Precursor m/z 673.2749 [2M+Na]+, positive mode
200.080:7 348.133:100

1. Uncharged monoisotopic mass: 325.1426
2. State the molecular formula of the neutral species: C18H19N3O3
3. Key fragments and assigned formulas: 200.080 C9H11N3NaO+
4. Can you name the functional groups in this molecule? amide, methoxy, nitrile, benzene ring, pyridine
5. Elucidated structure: COc1ccccc1CC(=O)Nc1ncccc1OCCCC#N
6. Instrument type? Bruker timsTOF Pro 2
7. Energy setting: 40 eV
8. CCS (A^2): 255.1
